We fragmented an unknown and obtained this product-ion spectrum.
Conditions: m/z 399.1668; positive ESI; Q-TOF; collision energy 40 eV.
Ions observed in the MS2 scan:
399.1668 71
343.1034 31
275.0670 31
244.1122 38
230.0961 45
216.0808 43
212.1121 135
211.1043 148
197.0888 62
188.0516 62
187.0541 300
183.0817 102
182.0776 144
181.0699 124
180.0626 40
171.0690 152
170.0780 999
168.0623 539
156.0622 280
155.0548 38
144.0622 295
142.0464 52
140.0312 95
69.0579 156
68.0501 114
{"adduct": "[M+H]+", "formula": "C18H24F2N4O2S", "smiles": "CC(C)Cn1cnc(S(=O)(=O)N2CCCN(c3ccc(F)c(F)c3)CC2)c1"}
